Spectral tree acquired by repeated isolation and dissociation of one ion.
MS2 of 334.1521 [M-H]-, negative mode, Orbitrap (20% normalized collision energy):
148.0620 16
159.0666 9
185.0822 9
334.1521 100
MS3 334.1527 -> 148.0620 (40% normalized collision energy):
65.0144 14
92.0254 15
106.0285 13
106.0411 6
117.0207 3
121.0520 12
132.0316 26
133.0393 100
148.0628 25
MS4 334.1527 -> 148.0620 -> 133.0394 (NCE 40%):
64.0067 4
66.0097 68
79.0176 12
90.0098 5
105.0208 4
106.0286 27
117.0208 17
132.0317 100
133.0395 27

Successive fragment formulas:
C16H16N9- -(C10H10N4)-> C6H6N5- -(CH3)-> C5H3N5-
1. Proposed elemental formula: C16H17N9
2. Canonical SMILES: Cn1cnc2c(N3CCN(c4ncnc5cc[nH]c45)CC3)ncnc21
